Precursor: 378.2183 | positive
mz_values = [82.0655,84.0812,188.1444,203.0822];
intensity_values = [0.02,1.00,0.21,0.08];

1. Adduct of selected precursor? [M+H]+
2. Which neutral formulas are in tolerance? C23H27N3O2 (+1.8 ppm), C13H25F2N9O2 (+2.9 ppm), C18H27F4N3O (+5.3 ppm), C18H25F2N7 (-7.8 ppm), C16H32N3O5P (+8.1 ppm); 43 CHNOPSFCl formulas within 10 ppm
3. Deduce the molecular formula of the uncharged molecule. C23H27N3O2
4. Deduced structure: CCn1c(CN2CCCC2CCc2ccccc2)nc2cc(C(=O)O)ccc21
5. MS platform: Bruker timsTOF Pro 2
6. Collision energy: 40 eV
7. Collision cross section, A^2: 190.3
